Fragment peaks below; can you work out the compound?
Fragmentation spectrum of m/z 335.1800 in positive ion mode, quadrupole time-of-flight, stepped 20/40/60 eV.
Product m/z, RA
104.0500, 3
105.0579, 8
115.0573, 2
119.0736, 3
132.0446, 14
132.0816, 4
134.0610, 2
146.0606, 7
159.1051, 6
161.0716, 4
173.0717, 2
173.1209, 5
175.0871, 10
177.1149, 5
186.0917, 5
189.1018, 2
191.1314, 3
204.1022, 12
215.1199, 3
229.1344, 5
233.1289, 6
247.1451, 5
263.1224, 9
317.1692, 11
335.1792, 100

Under [M+H]+, neutral M equals 335.1800 - 1.0073 = 334.1727 Da.
Candidate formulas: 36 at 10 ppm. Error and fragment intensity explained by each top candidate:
C18H26N2O2S +3.7 ppm, 100%
C8H24F2N8O2S +4.9 ppm, 66%
C13H27ClN6S +6.2 ppm, 77%
C15H22N6O3 -7.8 ppm, 84%
C11H23FN8OS +8.3 ppm, 71%
The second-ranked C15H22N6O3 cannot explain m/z 115.0573, whereas C18H26N2O2S assigns it as C6H11S+.
Since C18H26N2O2S explains more fragment intensity than any rival, it was chosen (+3.7 ppm, RDBE 7).
Formulas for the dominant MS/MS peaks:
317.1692 C18H25N2OS+, loss of water (H2O)
263.1224 C14H19N2OS+, loss of C4H8O
204.1022 C12H14NO2+, loss of C6H13NS
175.0871 C10H11N2O+, loss of C8H16OS
132.0446 C8H6NO+, loss of C10H21NOS
Fragment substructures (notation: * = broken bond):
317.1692 *C1CCN(c2ccc(C(=O)N3CCSC3CCC)cc2)CC1
204.1022 *C(=O)c1ccc(N2CCC(O)CC2)cc1
So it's CCCC1SCCN1C(=O)c1ccc(N2CCC(O)CC2)cc1, which fits C18H26N2O2S.
